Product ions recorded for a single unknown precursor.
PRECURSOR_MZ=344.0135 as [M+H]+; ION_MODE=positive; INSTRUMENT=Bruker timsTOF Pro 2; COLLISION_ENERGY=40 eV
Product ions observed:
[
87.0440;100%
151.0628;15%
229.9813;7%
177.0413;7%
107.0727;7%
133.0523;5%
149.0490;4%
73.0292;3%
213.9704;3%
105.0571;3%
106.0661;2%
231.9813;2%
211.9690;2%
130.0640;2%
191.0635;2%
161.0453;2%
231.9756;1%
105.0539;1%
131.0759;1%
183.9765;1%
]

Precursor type [M+H]+; M(neutral) = 344.0135 - 1.0073 = 343.0062 Da.
The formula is C13H14BrNO5 (+2.0 ppm, RDBE 7).
So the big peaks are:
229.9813 C8H9BrNO2+, loss of C5H6O3
151.0628 C8H9NO2+, loss of C5H6BrO3
133.0523 C8H7NO+, loss of C5H8BrO4
107.0727 C7H9N+, loss of C6H6BrO5
87.0440 C4H7O2+, loss of C9H8BrNO3
Substructures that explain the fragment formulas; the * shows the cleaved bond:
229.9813 *Nc1cc(Br)cc(C(=O)O)c1C
151.0628 *Nc1cc(*)cc(C(=O)O)c1C
87.0440 *C1COCCO1
Hence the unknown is Cc1c(NC(=O)C2COCCO2)cc(Br)cc1C(=O)O, corresponding to C13H14BrNO5.
